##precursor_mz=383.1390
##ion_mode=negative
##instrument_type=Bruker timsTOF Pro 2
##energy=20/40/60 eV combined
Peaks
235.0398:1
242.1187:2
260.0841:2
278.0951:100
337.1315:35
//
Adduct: [M+HCOO]-
Neutral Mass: 338.1397
Candidate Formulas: C12H20F2N4O5 (+1.8 ppm), C17H23ClN2O3 (+3.2 ppm), C12H23FN4O4S (-4.8 ppm), C10H17F3N8O2 (-5.5 ppm); 54 CHNOPSFCl formulas within 10 ppm
Formula: C17H23ClN2O3
Smiles: CC(C)c1ccc(C(=O)N2CCCC(O)(CC(N)=O)C2)cc1Cl
